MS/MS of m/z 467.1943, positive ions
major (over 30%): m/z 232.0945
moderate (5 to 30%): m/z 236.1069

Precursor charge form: [M+Na]+. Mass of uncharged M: 444.2049. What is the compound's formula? C27H28N2O4. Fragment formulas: 236.1069 C16H14NO+; 232.0945 C11H15NNaO3+. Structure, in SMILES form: CCN(C(=O)COc1ccccc1OC)C(c1ccc(OC)cc1)c1c[nH]c2ccccc12. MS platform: Orbitrap ID-X. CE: NCE 30%.
